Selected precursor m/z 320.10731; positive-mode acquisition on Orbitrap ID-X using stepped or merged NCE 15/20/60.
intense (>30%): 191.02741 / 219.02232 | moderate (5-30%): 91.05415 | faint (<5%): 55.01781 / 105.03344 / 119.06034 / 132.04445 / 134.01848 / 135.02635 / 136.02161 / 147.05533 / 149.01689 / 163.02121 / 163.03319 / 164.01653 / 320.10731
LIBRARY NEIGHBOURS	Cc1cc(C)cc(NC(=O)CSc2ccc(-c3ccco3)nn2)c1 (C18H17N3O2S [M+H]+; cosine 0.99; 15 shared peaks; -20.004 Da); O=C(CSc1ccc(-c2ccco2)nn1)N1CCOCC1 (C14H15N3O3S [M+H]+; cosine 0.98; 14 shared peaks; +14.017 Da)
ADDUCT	[M+H]+
CANDIDATE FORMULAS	C9H23Cl2N5OS (0.0 ppm), C12H24ClF2NS2 (-2.0 ppm), C15H17N3O3S (+3.0 ppm); 30 CHNOPSFCl formulas within 5 ppm
FORMULA	C15H17N3O3S
FRAGMENTS	219.02232 C10H7N2O2S+; 191.02741 C9H7N2OS+
SMILES	O=C(CSc1ccc(-c2ccco2)nn1)NCC1CCCO1
